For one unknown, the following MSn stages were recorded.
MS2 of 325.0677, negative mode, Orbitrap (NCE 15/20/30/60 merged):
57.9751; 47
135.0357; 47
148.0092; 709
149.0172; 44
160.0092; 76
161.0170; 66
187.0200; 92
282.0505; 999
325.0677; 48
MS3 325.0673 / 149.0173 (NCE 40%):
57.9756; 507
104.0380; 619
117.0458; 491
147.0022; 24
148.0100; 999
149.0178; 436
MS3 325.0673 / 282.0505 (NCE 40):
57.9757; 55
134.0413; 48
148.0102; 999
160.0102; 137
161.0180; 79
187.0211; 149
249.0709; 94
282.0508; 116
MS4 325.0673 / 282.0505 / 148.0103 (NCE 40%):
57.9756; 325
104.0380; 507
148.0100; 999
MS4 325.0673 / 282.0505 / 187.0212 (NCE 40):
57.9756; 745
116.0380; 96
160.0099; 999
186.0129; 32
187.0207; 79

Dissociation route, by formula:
C15H10FN6S-, minus C8H5FN4 gives C7H5N2S-
C15H10FN6S-, minus HN3 gives C15H9FN3S-, minus C8H5FN gives C7H4N2S-
How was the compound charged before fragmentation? [M-H]-. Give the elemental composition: C15H11FN6S. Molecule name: 1H-benzimidazol-2-yl [1-(4-fluorophenyl)-1H-tetraazol-5-yl]methyl sulfide. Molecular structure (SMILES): c1cc(-n2nnnc2CSc2nc3ccccc3[nH]2)ccc1F.
